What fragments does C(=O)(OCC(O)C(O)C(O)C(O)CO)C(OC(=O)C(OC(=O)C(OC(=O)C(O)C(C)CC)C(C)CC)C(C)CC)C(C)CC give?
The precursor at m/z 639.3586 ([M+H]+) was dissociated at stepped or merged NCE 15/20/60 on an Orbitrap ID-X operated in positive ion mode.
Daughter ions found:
45.033,16 C2H5O+ | 69.033,18 C4H5O+ | 69.070,55 C5H9+ | 83.049,8 C5H7O+ | 87.080,74 C5H11O+ | 129.055,11 C6H9O3+ | 173.154,61 C10H21O2+ | 229.144,89 C12H21O4+ | 247.154,9 C12H23O5+ | 261.134,13 C12H21O6+ |
279.145,9 C12H23O7+ | 343.212,100 C18H31O6+ | 375.202,22 C18H31O8+ | 393.213,20 C18H33O9+ | 489.270,29 C24H41O10+ | 603.338,14 C30H51O12+
